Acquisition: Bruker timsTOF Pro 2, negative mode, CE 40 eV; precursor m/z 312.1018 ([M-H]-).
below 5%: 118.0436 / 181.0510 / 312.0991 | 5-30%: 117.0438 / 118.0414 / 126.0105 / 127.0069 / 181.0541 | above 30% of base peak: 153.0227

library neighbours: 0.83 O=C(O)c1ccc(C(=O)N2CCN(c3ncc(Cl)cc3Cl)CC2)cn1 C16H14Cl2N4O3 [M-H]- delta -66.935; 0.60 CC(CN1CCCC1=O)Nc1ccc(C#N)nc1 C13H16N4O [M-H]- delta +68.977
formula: C16H16ClN5
fragments: 181.0541 C9H10ClN2-, 153.0227 C7H6ClN2-, 127.0069 C5H4ClN2-, 126.0105 C6H5ClN-, 118.0414 C6H4N3-, 117.0438 C7H5N2-
groups: nitrile, pyridine, piperidine, aryl chloride
smiles: C1CC(Nc2ccc(Cl)cn2)CCN1c1ccc(C#N)cn1
name: 6-{4-[(5-chloropyridin-2-yl)amino]piperidin-1-yl}pyridine-3-carbonitrile
